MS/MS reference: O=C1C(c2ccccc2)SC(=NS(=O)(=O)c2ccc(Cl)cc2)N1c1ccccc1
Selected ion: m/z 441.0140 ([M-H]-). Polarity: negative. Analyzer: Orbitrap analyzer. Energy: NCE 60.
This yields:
        mz     Height      label
================================
    92.051         25     C6H6N-
   118.030         37    C7H4NO-
   137.007         61
   149.007        100    C8H5OS-
   174.963         17 C6H4ClO2S-
   189.974         44
   196.077         88
   224.072         59
